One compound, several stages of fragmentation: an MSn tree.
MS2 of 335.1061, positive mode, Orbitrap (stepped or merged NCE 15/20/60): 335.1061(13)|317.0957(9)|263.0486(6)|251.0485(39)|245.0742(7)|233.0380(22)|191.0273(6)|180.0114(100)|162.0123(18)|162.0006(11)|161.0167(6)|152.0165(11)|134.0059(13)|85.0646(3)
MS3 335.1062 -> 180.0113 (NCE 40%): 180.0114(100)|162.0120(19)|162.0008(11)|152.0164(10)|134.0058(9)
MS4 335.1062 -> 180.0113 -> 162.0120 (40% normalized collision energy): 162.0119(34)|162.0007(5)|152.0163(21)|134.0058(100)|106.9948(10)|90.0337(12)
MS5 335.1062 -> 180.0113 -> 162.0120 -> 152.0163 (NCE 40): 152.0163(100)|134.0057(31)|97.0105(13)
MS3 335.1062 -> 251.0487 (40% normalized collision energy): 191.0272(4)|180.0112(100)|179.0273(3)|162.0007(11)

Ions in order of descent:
C16H19N2O4S+ -(C5H8O)-> C11H11N2O3S+
Adduct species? [M+H]+
MolecularFormula: C16H18N2O4S
Annotation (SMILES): O=C(O)CCN(C(=O)c1cccc2scnc12)C1CCOCC1
Name: 3-[1-(1,3-benzothiazol-4-yl)-N-(oxan-4-yl)formamido]propanoic acid
